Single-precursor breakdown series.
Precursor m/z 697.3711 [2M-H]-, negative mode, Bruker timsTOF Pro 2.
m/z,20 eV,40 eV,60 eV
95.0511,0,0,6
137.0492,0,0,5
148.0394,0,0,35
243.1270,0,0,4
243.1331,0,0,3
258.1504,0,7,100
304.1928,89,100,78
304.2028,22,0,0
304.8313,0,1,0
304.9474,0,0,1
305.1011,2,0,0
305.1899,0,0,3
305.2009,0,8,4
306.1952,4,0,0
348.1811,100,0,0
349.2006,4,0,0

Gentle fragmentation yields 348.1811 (C19H26NO5-) as the main ion, while stronger fragmentation makes 258.1504 (C16H20NO2-) the main ion.
Give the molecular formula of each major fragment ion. 348.1811 C19H26NO5-; 304.1928 C18H26NO3-; 258.1504 C16H20NO2-; 148.0394 C8H6NO2-
Identify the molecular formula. C19H27NO5
Connectivity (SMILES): c1(CC(=O)O)occ(C)c1C(=O)NC1CC(OCC)C12CCCCC2
